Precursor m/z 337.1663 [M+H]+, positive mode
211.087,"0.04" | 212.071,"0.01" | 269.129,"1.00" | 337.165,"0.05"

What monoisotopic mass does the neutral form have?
336.1586
Formulas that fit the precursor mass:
C13H25ClF4N2O (-0.4 ppm), C19H20N4O2 (+1.2 ppm), C14H21ClN8 (+3.7 ppm), C17H25N2O3P (-3.7 ppm); 45 CHNOPSFCl formulas within 10 ppm
Which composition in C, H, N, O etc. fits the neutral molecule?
C19H20N4O2
What's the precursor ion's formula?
C19H21N4O2+
Translate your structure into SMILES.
Cc1cccc(-c2ccc(C(=O)NC(C)Cn3ccnc3)c(=O)[nH]2)c1
MS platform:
Bruker timsTOF Pro 2
Which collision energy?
20 eV
Collision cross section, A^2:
189.3
